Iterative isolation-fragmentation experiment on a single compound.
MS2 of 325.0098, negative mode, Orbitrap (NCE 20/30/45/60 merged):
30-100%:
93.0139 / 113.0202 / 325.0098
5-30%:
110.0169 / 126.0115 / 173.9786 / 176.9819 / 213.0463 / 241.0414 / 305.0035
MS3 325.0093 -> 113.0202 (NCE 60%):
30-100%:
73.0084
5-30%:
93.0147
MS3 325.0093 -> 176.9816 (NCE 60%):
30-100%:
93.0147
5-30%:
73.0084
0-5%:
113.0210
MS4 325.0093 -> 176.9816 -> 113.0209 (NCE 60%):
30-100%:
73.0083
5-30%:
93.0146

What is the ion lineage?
C13H7F2N2O4S- -(C7H4N2O4S)-> C6H3F2-
How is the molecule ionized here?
[M-H]-
Which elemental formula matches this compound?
C13H8F2N2O4S
SMILES:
O=S(=O)(Nc1cc(-c2ccoc2)no1)c1ccc(F)cc1F
Exam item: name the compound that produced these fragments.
2,4-DIFLUORO-N-[3-(FURAN-3-YL)-1,2-OXAZOL-5-YL]BENZENE-1-SULFONAMIDE
